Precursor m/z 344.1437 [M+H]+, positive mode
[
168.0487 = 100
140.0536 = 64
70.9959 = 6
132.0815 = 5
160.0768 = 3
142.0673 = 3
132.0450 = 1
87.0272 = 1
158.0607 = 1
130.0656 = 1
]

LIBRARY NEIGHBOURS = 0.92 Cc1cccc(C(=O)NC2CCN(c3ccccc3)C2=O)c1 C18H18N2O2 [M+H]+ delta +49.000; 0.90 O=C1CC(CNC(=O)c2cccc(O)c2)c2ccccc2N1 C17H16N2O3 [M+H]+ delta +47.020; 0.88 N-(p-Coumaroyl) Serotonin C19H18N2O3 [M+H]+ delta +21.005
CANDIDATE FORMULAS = C26H17N (+0.9 ppm), C18H21N3O2S (+2.8 ppm), C14H21N3O7 (-4.4 ppm), C13H19F2N7S (-7.7 ppm), C15H23Cl2N5 (+9.8 ppm); 61 CHNOPSFCl formulas within 10 ppm
FORMULA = C18H21N3O2S
FRAGMENTS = 168.0487 C8H10NOS+; 160.0768 C10H10NO+; 142.0673 C7H12NS+; 140.0536 C7H10NS+; 132.0815 C9H10N+
RDBE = 10
SMILES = CCCc1nc(C)c(C(=O)N2CC(C(N)=O)Cc3ccccc32)s1
NAME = 1-(4-methyl-2-propyl-1,3-thiazole-5-carbonyl)-1,2,3,4-tetrahydroquinoline-3-carboxamide
INSTRUMENT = Bruker timsTOF Pro 2
COLLISION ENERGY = 40 eV
CCS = 177.6
